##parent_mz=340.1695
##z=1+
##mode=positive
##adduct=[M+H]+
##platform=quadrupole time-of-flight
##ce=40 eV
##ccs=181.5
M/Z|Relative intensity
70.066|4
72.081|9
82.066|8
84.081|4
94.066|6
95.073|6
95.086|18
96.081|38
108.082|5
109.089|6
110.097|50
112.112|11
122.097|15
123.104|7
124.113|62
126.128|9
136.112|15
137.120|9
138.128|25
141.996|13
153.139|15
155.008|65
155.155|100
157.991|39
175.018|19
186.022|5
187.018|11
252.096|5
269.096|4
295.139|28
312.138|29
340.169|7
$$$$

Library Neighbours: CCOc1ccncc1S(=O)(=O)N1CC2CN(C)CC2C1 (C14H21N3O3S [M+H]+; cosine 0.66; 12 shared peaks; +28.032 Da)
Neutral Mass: 339.1617
Formula: C16H25N3O3S
Fragments: 155.155 C9H19N2+; 124.113 C8H14N+; 110.097 C7H12N+
Smiles: C12CCCN(S(=O)(=O)c3cnccc3OCC)C1CCN(C)C2
Name: 1-[(4-ethoxypyridin-3-yl)sulfonyl]-6-methyl-decahydro-1,6-naphthyridine
